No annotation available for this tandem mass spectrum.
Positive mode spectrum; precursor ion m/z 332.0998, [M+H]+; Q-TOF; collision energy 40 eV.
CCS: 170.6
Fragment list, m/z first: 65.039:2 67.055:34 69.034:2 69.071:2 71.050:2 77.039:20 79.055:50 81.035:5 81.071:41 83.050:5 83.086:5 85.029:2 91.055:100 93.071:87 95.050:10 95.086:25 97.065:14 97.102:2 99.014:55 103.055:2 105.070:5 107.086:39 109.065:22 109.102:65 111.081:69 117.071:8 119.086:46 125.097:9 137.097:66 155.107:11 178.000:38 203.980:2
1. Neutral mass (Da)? 331.0912
2. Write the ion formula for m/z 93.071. C7H9+
3. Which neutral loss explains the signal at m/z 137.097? C5H9NO3S2
4. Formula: C14H21NO4S2
5. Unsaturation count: 5
6. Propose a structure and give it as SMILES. CS(=O)(=O)c1ccsc1NC(=O)CCCC1CCOCC1
